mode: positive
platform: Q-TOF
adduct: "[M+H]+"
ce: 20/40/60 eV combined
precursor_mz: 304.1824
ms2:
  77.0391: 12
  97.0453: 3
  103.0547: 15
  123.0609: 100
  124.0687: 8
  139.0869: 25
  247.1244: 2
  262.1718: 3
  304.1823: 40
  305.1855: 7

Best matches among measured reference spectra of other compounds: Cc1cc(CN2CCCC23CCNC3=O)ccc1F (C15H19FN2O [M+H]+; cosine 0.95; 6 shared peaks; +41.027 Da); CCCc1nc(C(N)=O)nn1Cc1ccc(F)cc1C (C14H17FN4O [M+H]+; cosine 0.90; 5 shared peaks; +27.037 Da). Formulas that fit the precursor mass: C17H22FN3O (+1.4 ppm), C14H23F2N3O2 (-2.3 ppm), C11H24F3N3O3 (-6.1 ppm); 16 CHNOPSFCl formulas within 10 ppm. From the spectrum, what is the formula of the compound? C17H22FN3O. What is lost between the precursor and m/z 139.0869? C10H12FN. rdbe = 8. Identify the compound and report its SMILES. c1(CN2CCCC(c3nnc(C)o3)C2C)cc(F)ccc1C. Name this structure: (2S,3S)-1-[(5-fluoro-2-methylphenyl)methyl]-2-methyl-3-(5-methyl-1,3,4-oxadiazol-2-yl)piperidine.
